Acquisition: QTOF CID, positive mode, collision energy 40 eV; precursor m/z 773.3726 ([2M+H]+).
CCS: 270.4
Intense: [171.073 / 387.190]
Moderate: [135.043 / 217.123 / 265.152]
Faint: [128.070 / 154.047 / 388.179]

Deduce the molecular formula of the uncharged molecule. C19H25F3N2O3
Main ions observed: 387.190 C19H26F3N2O3+; 135.043 C8H7O2+
Which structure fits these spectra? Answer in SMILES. c1cc(C2(CNC(=O)N(C)CCC(F)(F)F)CCCCC2)cc2c1OCO2
